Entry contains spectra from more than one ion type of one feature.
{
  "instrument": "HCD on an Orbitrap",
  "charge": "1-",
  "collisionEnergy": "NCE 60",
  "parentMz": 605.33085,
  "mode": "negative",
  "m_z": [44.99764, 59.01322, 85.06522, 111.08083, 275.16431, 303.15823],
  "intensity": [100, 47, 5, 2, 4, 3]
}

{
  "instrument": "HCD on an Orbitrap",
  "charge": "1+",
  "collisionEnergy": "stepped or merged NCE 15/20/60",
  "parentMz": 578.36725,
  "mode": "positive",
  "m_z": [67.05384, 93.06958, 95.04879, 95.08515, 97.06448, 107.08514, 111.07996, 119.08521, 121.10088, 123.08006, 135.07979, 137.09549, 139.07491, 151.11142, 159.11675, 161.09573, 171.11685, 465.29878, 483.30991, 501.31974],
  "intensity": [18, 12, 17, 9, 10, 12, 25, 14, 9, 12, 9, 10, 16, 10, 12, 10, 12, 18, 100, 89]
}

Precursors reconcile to 560.3326 from 605.33085 as [M+HCOO]-, 560.3334 from 578.36725 as [M+NH4]+.
Based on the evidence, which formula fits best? C32H48O8
Annotate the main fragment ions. from the [M+NH4]+ precursor, 501.31974 C30H45O6+, 483.30991 C30H43O5+, 465.29878 C30H41O4+, 111.07996 C7H11O+, 67.05384 C5H7+
Inferred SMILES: CC(=O)OC(C)(C)C=CC(=O)C(C)(O)C1C(O)CC2(C)C3CC=C4C(CC(O)C(O)C4(C)C)C3(C)C(=O)CC12C
State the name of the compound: CUCURBITACIN Q1
